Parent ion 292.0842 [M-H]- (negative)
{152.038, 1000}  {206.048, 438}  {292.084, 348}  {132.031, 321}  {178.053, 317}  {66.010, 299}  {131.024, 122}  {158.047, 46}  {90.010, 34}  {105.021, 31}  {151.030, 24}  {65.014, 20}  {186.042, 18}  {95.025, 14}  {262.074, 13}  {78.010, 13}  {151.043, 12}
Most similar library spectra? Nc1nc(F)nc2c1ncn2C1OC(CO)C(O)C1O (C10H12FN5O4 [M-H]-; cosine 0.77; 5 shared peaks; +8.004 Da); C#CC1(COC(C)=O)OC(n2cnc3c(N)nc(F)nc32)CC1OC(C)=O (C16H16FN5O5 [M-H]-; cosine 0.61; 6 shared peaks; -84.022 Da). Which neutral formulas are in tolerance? C8H16F4N3O2P (-0.5 ppm), C7H12F5N5O2 (+1.2 ppm), C9H17Cl2N7 (-2.6 ppm), C12H12FN5O3 (-3.2 ppm), C11H20Cl2F3N (-3.5 ppm); 17 CHNOPSFCl formulas within 5 ppm. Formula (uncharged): C12H12FN5O3. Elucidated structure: C#CC1(CO)OC(n2cnc3c(N)nc(F)nc32)CC1O. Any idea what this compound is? Islatravir. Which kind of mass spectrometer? Orbitrap ID-X, MSn scans merged into one pseudo-MS2. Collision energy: NCE 20/30/40/60 merged.
